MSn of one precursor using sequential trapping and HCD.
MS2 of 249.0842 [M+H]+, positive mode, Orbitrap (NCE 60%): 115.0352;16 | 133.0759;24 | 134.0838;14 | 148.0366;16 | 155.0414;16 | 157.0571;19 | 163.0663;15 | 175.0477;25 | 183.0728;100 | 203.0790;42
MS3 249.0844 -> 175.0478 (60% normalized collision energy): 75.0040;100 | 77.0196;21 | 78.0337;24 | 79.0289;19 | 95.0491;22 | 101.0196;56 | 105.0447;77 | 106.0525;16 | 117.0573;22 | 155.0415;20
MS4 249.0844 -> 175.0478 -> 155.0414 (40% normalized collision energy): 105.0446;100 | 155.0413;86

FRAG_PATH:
C10H12F3N2O2+ -(C3H6O2)-> C7H6F3N2+ -(FH)-> C7H5F2N2+
Formula: C10H11F3N2O2
Smiles: CC(C(=O)O)n1nc(C(F)(F)F)c2c1CCC2
